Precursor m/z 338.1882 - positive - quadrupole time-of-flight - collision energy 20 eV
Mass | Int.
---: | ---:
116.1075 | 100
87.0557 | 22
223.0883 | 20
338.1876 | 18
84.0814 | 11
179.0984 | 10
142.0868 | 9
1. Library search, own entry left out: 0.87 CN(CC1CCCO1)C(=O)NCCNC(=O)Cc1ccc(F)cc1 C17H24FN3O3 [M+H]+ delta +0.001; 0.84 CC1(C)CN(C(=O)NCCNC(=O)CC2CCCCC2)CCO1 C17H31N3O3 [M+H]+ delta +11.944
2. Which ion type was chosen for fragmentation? [M+H]+
3. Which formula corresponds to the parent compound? C17H24FN3O3
4. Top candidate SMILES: C1CCN(C(=O)NCCNC(=O)Cc2ccc(F)cc2)CC1OC
5. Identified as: 2-(4-fluorophenyl)-N-{2-[(3-methoxypiperidine-1-carbonyl)amino]ethyl}acetamide
